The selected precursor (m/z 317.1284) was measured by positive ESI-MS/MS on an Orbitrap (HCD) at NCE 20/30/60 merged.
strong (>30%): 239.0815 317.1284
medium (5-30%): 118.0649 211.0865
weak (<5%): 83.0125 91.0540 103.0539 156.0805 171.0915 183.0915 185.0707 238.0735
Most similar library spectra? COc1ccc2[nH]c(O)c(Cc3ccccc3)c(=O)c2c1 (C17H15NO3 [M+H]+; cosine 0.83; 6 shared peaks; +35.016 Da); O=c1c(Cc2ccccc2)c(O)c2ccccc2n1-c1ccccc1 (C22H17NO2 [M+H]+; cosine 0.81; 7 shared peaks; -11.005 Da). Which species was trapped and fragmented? [M+H]+. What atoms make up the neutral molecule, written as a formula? C20H16N2O2. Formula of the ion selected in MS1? C20H17N2O2+. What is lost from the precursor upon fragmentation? C6H6 (benzene) to 239.0815. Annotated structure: c1(C#N)c(O)c(Cc2ccccc2)c(=O)n(-c2ccccc2)c1C.
